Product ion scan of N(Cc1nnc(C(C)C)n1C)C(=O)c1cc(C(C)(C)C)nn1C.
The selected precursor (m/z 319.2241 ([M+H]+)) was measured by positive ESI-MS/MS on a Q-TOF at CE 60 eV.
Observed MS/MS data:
81.0457,0.08(C4H5N2+) 94.0659,0.09 109.0406,0.08(C5H5N2O+) 110.0722,0.13(C5H8N3+) 111.0799,0.12 121.0770,0.30(C7H9N2+) 122.0845,0.30(C7H10N2+) 126.1035,0.13(C6H12N3+) 138.1035,0.11(C7H12N3+) 165.1029,1.00(C9H13N2O+) 181.1089,0.08(C8H13N4O+)
